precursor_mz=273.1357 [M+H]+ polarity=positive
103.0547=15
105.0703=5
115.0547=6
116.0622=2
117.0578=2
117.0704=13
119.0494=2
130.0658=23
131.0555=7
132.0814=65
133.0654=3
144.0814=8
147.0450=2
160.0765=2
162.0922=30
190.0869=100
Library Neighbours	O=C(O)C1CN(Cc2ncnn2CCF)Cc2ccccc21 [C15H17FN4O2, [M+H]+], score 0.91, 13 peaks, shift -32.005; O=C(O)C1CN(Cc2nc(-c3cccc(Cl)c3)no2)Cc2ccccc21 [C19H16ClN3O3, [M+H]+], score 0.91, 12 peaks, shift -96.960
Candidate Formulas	C6H18ClFN8O (+3.0 ppm), C14H16N4O2 (+4.0 ppm), C6H21ClN8S (-5.2 ppm), C10H22ClFN2O3 (-6.9 ppm); 20 CHNOPSFCl formulas within 10 ppm
Formula	C14H16N4O2
Groups	carboxylic acid; tertiary amine; benzene ring
Smiles	Cn1cnnc1CN1Cc2ccccc2C(C(=O)O)C1
Instrument	Bruker timsTOF Pro 2
Collision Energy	40 eV
Ccs	159.7
